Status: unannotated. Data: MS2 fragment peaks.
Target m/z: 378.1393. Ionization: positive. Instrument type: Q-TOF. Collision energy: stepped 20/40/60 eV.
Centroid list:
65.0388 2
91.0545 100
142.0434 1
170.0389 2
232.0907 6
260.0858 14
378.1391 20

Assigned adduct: [M+H]+. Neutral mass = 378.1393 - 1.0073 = 377.1320 Da.
101 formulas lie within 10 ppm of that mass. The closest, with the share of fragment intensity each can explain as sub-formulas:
C17H20FN5O2S -0.4 ppm, 100%
C16H22ClF2N3O3 +0.7 ppm, 100%
C15H22F2N3O4P +1.1 ppm, 100%
C18H26Cl2FNO2 -1.2 ppm, 100%
C20H19N5OS +2.6 ppm, 100%
Coverage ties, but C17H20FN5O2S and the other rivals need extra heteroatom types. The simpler C20H19N5OS is right (+2.6 ppm; RDBE 14).
Interpreting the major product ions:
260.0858 C13H14N3OS+, loss of C7H6N2
232.0907 C12H14N3S+, loss of C8H6N2O
91.0545 C7H7+, loss of C13H13N5OS; benzyl/tropylium
Fragment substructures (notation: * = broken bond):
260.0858 *C(=O)C(C)Sc1nnc(C)n1Cc1ccccc1
232.0907 *C(C)Sc1nnc(C)n1Cc1ccccc1
91.0545 *Cc1ccccc1
Verdict: Cc1nnc(SC(C)C(=O)Nc2cccc(C#N)c2)n1Cc1ccccc1 (formula C20H19N5OS).
